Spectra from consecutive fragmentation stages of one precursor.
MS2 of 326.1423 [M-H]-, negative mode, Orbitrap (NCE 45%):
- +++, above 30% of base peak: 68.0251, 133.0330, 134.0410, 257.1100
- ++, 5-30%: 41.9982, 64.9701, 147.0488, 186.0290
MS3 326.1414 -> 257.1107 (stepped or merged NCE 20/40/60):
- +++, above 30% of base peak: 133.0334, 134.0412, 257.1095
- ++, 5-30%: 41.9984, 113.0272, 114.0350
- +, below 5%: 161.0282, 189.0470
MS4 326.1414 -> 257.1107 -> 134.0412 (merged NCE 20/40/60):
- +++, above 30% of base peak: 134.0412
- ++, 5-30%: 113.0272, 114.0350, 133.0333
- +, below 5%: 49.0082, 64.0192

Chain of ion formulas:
C17H17FN5O- -(C2H3N3)-> C15H14FN2O- -(C7H9NO)-> C8H5FN-
FORMULA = C17H18FN5O
SMILES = O=C(c1cc2cc(F)ccc2[nH]1)N1CCCC(Cn2ccnn2)C1
